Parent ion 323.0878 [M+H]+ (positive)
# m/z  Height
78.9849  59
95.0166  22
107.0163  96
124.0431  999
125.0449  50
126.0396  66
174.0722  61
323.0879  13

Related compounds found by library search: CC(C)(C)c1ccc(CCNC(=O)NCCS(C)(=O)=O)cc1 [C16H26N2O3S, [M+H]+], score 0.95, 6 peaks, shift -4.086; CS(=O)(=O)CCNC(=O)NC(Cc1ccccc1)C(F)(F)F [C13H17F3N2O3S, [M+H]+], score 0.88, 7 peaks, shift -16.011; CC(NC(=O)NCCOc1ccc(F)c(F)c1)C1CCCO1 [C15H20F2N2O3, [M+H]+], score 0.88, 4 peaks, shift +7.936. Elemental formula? C12H16F2N2O4S. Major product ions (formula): 174.0722 C8H10F2NO+, 124.0431 C3H10NO2S+, 107.0163 C3H7O2S+, 78.9849 CH3O2S+. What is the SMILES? C(CNC(=O)NCCS(C)(=O)=O)Oc1ccc(F)cc1F. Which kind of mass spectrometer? Bruker timsTOF Pro 2. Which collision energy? stepped 20/40/60 eV. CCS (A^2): 166.4.
